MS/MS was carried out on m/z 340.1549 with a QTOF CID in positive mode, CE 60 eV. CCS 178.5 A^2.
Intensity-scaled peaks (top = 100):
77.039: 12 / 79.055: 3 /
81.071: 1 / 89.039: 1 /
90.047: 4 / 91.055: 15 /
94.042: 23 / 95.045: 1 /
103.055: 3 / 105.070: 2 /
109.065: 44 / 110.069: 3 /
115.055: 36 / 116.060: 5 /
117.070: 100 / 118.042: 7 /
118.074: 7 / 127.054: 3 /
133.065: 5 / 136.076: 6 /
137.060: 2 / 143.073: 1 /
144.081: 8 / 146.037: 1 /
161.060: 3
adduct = [M+H]+
formula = C20H21NO4
smiles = COc1cccc(C(CC(=O)O)NC(=O)C2CCc3ccccc32)c1
